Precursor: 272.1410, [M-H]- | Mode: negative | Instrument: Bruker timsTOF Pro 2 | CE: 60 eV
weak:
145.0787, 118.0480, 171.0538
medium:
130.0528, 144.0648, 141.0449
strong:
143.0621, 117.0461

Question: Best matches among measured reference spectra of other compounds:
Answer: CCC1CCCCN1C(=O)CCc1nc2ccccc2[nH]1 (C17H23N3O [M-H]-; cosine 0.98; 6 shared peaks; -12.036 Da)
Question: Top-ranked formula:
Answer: C15H19N3O2
Question: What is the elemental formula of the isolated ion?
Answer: C15H18N3O2-
Question: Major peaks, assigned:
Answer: 143.0621 C9H7N2-; 130.0528 C8H6N2-; 117.0461 C7H5N2-
Question: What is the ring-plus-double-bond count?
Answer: 8
Question: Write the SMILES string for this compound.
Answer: O=C(CCc1nc2ccccc2[nH]1)N1CCCC(O)C1
